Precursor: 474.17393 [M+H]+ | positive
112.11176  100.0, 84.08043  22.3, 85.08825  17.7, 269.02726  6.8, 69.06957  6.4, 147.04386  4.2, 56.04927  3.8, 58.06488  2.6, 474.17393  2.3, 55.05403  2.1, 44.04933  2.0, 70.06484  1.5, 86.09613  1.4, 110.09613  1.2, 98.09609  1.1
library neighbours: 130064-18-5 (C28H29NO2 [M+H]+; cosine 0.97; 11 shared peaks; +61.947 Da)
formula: C28H27NO4S
groups: ketone, phenol, tertiary amine, benzene ring, piperidine, thiophene
name: raloxifene
smiles: O=C(c1ccc(OCCN2CCCCC2)cc1)c1c(-c2ccc(O)cc2)sc2cc(O)ccc12
instrument: Orbitrap ID-X
collision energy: 45% (normalized)
